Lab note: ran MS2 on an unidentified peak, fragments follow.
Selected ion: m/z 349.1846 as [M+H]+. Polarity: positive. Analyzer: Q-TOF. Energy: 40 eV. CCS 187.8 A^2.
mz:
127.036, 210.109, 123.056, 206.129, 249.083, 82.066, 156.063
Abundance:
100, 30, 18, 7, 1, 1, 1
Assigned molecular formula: C18H22F2N4O
Canonical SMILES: Cc1cc(C(=O)NC2CCCN(Cc3c(F)cccc3F)C2)n(C)n1
Any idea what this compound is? N-{1-[(2,6-difluorophenyl)methyl]piperidin-3-yl}-1,3-dimethyl-1H-pyrazole-5-carboxamide
